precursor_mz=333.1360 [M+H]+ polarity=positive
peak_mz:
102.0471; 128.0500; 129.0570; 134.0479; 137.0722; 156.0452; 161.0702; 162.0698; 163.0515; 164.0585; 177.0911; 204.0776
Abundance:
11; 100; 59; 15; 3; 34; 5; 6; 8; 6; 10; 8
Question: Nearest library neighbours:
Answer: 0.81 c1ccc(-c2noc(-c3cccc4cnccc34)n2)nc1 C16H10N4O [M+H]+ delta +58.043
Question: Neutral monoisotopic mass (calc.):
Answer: 332.1273
Question: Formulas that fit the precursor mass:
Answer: C10H23Cl2FN6O (-2.2 ppm), C19H16N4O2 (+4.2 ppm), C19H24OS2 (+5.6 ppm), C11H24O11 (-9.4 ppm); 65 CHNOPSFCl formulas within 10 ppm
Question: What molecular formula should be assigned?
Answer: C19H16N4O2
Question: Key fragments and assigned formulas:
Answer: 204.0776 C10H10N3O2+; 163.0515 C8H7N2O2+; 161.0702 C9H9N2O+; 156.0452 C10H6NO+; 134.0479 C7H6N2O+; 129.0570 C9H7N+; 128.0500 C9H6N+
Question: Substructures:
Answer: amide, benzene ring, pyridine
Question: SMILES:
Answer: CN(C)c1nc2cc(NC(=O)c3ccc4ncccc4c3)ccc2o1
Question: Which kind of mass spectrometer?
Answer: Bruker timsTOF Pro 2
Question: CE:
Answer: 60 eV
Question: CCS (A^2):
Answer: 266.3
